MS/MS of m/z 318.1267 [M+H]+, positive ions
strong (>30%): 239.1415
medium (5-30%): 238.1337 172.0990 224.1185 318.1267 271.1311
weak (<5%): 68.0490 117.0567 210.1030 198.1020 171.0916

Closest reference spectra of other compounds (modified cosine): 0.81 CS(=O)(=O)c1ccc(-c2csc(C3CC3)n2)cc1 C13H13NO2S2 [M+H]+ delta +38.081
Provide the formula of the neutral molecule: C16H19N3O2S
Determine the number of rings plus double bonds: 9
SMILES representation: CCc1cc(Nc2ccc(S(C)(=O)=O)cc2)nc(C2CC2)n1
MS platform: Orbitrap ID-X
Energy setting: NCE 60%
